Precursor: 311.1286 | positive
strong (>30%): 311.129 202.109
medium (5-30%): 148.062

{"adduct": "[M+H]+", "neutral_mass": "310.1212", "candidate_formulas": "C12H18N6O2S (+0.4 ppm), C16H19FO5 (-1.1 ppm), C11H20ClFN4O3 (+1.7 ppm), C13H20F2O6 (-4.7 ppm); 21 CHNOPSFCl formulas within 5 ppm", "formula": "C12H18N6O2S", "precursor_ion": "C12H19N6O2S+", "fragments": "202.109 C10H12N5+; 148.062 C6H6N5+", "smiles": "CCS(=O)(=O)NC1CCN(c2ncnc3nc[nH]c23)CC1", "instrument": "Orbitrap ID-X", "collision_energy": "20% (normalized)"}
